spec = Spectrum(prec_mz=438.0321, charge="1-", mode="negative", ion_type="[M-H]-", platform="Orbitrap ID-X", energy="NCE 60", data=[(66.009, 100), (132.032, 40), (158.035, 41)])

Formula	C18H14BrN7O2
Smiles	COc1ccccc1Nc1nc2nonc2nc1NN=Cc1ccc(Br)cc1
